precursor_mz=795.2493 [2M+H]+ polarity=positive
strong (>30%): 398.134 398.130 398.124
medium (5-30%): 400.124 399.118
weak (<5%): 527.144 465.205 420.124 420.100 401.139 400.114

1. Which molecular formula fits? C19H19N5O3S
2. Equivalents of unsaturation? 13
3. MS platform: Bruker timsTOF Pro 2
4. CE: 20 eV
5. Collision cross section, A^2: 264.6
